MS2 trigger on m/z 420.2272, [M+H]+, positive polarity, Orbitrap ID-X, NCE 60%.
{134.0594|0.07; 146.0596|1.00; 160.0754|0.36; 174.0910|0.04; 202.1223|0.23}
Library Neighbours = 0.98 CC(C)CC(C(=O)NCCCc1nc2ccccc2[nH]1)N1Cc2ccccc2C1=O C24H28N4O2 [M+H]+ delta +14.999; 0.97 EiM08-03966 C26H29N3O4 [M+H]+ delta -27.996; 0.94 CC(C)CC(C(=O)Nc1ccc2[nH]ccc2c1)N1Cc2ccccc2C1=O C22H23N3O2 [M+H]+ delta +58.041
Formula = C25H29N3O3
Precursor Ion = C25H30N3O3+
Class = Organic acids and derivatives / Carboxylic acids and derivatives
Groups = amide; lactam; methoxy; benzene ring; indole
Smiles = COc1ccc2[nH]cc(CCNC(=O)C(CC(C)C)N3Cc4ccccc4C3=O)c2c1
Name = EiM08-27871
